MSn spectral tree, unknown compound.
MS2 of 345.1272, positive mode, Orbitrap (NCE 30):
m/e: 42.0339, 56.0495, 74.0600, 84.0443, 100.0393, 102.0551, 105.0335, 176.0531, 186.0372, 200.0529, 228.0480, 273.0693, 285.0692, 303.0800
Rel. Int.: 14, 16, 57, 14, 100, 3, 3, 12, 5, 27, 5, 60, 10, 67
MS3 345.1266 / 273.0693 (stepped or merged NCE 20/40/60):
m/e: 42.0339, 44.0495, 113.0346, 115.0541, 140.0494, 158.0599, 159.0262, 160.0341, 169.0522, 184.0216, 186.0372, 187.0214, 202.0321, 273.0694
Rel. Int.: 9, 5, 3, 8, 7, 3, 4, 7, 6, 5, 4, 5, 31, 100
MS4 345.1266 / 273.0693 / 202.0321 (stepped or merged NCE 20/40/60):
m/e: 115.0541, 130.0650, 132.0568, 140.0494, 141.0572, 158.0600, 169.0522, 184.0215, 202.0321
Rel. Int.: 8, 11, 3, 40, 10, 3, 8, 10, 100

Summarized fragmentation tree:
C18H21N2O3S+, minus C4H8O gives C14H13N2O2S+, minus C3H5NO gives C11H8NOS+
1. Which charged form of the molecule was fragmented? [M+H]+
2. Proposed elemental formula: C18H20N2O3S
3. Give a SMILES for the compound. CC(C)OCC1C(=O)N(c2cccc(-c3cccs3)c2)C(=O)N1C
